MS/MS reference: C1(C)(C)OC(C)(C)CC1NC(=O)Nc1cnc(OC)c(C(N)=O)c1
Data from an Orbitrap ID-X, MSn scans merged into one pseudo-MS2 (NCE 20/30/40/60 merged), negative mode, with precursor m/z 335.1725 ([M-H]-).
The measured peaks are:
335.1720: 59 / 251.1512: 37 / 166.0615: 274 / 151.0386: 1000 / 108.0330: 332 / 41.9984: 175
